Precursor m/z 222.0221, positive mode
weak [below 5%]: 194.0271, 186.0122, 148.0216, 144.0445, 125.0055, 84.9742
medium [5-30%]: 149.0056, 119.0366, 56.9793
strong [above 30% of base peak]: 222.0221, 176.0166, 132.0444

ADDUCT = [M+H]+
NEUTRAL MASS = 221.0147
CANDIDATE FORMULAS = C8HF2N5O (-0.4 ppm), C10H7NO3S (+0.7 ppm), C5H10F3NOS2 (-3.5 ppm), C5H8ClN5OS (+4.6 ppm); 7 CHNOPSFCl formulas within 5 ppm
FORMULA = C10H7NO3S
PRECURSOR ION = C10H8NO3S+
FRAGMENTS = 176.0166 C9H6NOS+
SMILES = O=C(O)c1csc(-c2ccc(O)cc2)n1
INSTRUMENT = Orbitrap ID-X
COLLISION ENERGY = NCE 45%
